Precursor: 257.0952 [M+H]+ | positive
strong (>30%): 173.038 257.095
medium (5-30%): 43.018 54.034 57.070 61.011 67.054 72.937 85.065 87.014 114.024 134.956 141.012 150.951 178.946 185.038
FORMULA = C11H16N2O3S
FRAGMENTS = 185.038 C7H9N2O2S+; 173.038 C6H9N2O2S+; 85.065 C5H9O+; 67.054 C5H7+; 43.018 C2H3O+
DIAGNOSTIC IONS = 57.070 = butyl cation
SMILES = COC(=O)c1sc(NCC2CCCO2)nc1C
INSTRUMENT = Orbitrap ID-X, MSn scans merged into one pseudo-MS2
COLLISION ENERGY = merged NCE 20/40/45/60
